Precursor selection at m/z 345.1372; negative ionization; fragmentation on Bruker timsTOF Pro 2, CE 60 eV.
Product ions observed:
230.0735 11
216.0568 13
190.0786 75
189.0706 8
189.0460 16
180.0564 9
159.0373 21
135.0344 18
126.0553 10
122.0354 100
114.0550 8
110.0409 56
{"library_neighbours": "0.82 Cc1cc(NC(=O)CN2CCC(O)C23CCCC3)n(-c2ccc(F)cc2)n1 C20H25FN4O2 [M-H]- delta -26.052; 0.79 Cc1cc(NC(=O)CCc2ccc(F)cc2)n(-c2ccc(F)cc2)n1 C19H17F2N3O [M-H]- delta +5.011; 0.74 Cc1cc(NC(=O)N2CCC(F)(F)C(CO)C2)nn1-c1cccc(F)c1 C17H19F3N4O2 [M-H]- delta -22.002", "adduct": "[M-H]-", "formula": "C17H19FN4O3", "smiles": "C1CC(C(=O)O)N(CC(=O)Nc2cc(C)nn2-c2ccc(F)cc2)C1"}
